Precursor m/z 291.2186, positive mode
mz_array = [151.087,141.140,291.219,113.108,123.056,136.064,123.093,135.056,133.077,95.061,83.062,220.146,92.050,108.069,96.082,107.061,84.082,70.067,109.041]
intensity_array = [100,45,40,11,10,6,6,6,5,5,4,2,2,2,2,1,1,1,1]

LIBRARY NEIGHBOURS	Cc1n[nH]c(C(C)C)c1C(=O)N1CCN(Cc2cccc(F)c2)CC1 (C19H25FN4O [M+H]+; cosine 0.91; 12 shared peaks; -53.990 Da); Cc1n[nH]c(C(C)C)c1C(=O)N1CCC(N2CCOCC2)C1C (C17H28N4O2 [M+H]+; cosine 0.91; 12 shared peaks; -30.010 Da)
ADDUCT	[M+H]+
CANDIDATE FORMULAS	C13H27FN4O2 (-1.7 ppm), C16H26N4O (+2.3 ppm), C14H31N2O2P (-3.4 ppm), C16H34S2 (+3.9 ppm), C9H23FN10 (+7.6 ppm); 8 CHNOPSFCl formulas within 10 ppm
FORMULA	C16H26N4O
FRAGMENTS	151.087 C8H11N2O+; 141.140 C8H17N2+; 136.064 C7H8N2O+; 135.056 C7H7N2O+; 133.077 C8H9N2+; 123.093 C7H11N2+; 123.056 C6H7N2O+; 113.108 C6H13N2+
RDBE	6
GROUPS	amide; tertiary amine; pyrrolidine; pyrazole
SMILES	C(C)(C)c1[nH]nc(C)c1C(=O)N1CCC(N2CCCC2)C1
INSTRUMENT	Bruker timsTOF Pro 2
COLLISION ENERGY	stepped 20/40/60 eV
